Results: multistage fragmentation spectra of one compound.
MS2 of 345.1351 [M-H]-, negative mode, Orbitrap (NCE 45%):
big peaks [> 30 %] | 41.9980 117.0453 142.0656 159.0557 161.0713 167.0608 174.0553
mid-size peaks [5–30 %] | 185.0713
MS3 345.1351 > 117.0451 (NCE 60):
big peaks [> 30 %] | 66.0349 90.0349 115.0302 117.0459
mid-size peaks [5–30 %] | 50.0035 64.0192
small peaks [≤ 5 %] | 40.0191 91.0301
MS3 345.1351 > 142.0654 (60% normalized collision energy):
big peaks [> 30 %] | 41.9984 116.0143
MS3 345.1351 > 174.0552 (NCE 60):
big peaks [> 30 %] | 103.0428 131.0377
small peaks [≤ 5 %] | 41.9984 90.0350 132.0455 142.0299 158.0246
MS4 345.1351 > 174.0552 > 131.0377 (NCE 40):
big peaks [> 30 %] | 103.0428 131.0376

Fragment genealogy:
C20H17N4O2- -(C13H12N2O2)-> C7H5N2-
C20H17N4O2- -(C10H9N3O2)-> C10H8N-
1. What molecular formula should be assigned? C20H18N4O2
2. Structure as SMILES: CC(=O)Nc1ccc(C=NNC(=O)c2cc3ccccc3nc2C)cc1
